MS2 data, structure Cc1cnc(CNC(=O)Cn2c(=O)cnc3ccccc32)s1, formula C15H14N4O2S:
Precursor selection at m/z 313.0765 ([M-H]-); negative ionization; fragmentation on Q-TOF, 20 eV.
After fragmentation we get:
>30%:
159.057
5-30%:
131.062; 145.041; 313.077
